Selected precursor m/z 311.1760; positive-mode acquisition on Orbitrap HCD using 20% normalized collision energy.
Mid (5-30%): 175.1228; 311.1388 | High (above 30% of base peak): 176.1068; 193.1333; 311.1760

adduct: [M+H]+
formula: C19H22N2O2
rdbe: 10
class: Benzene and substituted derivatives
smiles: O=C(Cc1ccccc1)NCCCNC(=O)Cc1ccccc1
